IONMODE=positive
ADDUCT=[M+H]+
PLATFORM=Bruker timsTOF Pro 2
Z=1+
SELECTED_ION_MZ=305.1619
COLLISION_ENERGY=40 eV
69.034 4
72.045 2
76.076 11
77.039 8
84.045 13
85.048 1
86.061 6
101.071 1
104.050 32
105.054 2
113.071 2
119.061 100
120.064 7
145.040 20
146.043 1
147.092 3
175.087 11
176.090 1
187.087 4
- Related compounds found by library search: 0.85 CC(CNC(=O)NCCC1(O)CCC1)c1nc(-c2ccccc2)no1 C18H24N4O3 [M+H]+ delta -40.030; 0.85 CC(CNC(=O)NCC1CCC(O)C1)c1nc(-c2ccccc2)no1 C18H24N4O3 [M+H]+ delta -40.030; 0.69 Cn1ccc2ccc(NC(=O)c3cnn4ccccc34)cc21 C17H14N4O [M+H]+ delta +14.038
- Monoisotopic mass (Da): 304.1535
- Top-ranked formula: C15H20N4O3
- Informative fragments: 77.039 = phenyl
- Any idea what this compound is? 3-[(2R)-2-hydroxypropyl]-1-[2-(3-phenyl-1,2,4-oxadiazol-5-yl)propyl]urea
- Give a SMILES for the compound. CC(O)CNC(=O)NCC(C)c1nc(-c2ccccc2)no1
